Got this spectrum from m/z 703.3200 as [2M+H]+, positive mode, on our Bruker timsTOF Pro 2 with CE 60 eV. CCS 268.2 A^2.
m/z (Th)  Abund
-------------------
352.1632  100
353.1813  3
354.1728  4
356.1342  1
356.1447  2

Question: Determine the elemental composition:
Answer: C20H21N3O3
